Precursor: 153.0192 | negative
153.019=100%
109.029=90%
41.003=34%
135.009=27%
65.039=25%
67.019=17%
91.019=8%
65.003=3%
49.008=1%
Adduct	[M-H]-
Neutral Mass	154.0266
Formula	C7H6O4
Fragments	135.009 C7H3O3-; 109.029 C6H5O2-; 91.019 C6H3O-; 65.039 C5H5-
Class	Benzoic acids and derivatives
Np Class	Shikimates and Phenylpropanoids; Phenolic acids (C6-C1); Simple phenolic acids
Smiles	O=C(O)c1c(O)cccc1O
Name	2,6-DIHYDROXYBENZOIC ACID
Reported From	Olea europaea
Instrument	Orbitrap ID-X
Collision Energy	stepped or merged NCE 20/30/60
